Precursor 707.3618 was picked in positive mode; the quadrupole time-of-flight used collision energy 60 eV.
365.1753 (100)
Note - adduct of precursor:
[2M+Na]+
State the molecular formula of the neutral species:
C19H23FN4O
